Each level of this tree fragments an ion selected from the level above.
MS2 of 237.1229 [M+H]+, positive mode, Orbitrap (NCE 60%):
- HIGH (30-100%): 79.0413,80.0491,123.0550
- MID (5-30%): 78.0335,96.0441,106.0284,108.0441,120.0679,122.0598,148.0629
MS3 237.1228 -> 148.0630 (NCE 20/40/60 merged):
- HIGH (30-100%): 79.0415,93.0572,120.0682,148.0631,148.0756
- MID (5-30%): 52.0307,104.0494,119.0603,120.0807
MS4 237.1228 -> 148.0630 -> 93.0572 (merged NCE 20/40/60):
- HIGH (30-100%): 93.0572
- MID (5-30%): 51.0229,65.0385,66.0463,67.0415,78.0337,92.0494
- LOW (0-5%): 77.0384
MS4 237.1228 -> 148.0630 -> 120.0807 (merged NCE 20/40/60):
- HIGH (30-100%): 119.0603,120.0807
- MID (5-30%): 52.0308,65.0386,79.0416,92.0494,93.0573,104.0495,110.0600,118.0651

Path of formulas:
C12H17N2O3+ -(C4H9O2)-> C8H8N2O+ -(C2HNO)-> C6H7N+
1. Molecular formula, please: C12H16N2O3
2. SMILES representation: CC(C)C(C)(NC(=O)c1cccnc1)C(=O)O
